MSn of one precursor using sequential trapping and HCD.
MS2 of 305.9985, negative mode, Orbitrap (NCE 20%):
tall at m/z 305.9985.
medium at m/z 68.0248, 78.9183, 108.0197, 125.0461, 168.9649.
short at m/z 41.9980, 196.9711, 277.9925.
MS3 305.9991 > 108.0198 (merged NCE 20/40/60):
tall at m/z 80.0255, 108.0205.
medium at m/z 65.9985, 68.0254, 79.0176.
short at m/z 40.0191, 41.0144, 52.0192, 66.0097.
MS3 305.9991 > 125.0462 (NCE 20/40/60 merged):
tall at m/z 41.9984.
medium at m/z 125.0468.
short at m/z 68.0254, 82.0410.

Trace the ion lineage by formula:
C11H9BrN5O- -(C7H7BrN2)-> C4H2N3O-
C11H9BrN5O- -(C7H4BrN)-> C4H5N4O-
Ion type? [M-H]-
Assigned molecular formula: C11H10BrN5O
Structure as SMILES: O=C(Cn1cncn1)NN=Cc1cccc(Br)c1
